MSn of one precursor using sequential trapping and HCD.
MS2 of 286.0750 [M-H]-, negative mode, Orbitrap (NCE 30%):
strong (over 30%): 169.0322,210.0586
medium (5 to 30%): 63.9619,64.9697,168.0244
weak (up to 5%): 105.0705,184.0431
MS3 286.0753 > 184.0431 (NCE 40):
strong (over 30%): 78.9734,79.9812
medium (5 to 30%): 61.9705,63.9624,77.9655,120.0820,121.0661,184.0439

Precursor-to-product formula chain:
C12H16NO5S- -(C4H6O3)-> C8H10NO2S-
{"formula": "C12H17NO5S", "smiles": "COCC(NS(=O)(=O)c1ccc(C)cc1C)C(=O)O"}
